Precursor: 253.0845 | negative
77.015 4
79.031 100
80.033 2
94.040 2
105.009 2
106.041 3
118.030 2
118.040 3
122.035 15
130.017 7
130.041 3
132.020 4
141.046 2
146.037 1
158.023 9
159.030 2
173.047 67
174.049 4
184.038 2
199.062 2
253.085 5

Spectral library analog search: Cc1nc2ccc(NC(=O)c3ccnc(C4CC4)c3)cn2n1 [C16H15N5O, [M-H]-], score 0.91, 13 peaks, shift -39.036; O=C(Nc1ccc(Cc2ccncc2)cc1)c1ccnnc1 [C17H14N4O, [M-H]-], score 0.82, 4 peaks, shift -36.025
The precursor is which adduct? [M-H]-
Calc. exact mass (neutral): 254.0916
Which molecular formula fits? C12H10N6O
Can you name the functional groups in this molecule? amide; pyridine; pyrimidine
Deduced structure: Cc1nc2ccc(NC(=O)c3cncnc3)cn2n1
Instrument: Bruker timsTOF Pro 2
Collision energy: 40 eV
Collision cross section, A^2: 155.1
